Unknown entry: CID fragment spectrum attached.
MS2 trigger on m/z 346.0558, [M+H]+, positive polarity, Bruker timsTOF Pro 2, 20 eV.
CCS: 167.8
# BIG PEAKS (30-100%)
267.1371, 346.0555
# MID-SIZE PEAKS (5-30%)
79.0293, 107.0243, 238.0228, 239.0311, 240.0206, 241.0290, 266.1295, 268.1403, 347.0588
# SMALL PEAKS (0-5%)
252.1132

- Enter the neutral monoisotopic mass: 345.0477
- Precursor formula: C16H17BrN3O+
- Major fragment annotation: 267.1371 C16H17N3O+, 239.0311 C11H14BrN+, 107.0243 C5H3N2O+
- Peak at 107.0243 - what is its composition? C5H3N2O+
- Detected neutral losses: Br (a bromine radical) to 267.1371
- Give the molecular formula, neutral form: C16H16BrN3O
- Unsaturation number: 10
- Substructures: amide, benzene ring, aryl bromide
- Assigned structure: c1(C(=O)N2CCCc3cc(Br)cc(CC)c32)cnccn1
